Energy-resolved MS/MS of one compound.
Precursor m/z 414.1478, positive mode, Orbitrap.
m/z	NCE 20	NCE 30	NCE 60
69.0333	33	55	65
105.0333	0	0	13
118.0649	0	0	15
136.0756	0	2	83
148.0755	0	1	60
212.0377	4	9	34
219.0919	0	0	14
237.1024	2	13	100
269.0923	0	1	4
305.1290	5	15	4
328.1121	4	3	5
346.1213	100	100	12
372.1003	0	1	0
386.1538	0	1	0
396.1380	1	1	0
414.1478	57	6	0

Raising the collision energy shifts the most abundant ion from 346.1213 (C17H20N3O3S+) to 237.1024 (C15H13N2O+).
Which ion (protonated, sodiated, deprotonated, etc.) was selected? [M+H]+
For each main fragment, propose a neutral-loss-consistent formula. 346.1213 C17H20N3O3S+, 305.1290 C19H17N2O2+, 237.1024 C15H13N2O+, 219.0919 C15H11N2+, 212.0377 C9H10NO3S+, 148.0755 C9H10NO+, 118.0649 C8H8N+, 105.0333 C7H5O+
Identify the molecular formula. C21H23N3O4S
Give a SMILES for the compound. CN(C)S(=O)(=O)c1ccc(C(=O)Nc2ccc3c(c2)N(C(=O)C2CC2)CC3)cc1
